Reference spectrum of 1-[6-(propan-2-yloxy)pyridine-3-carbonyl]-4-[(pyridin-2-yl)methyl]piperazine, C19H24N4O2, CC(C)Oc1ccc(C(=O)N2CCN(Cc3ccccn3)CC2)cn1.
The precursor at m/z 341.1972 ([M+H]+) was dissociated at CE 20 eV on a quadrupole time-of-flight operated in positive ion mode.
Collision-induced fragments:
DOMINANT (over 30%) | 299.1509 341.1982
INTERMEDIATE (5 to 30%) | 122.0241 164.0710 178.1346
MINOR (up to 5%) | 135.0921 165.0700
CCS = 192.2
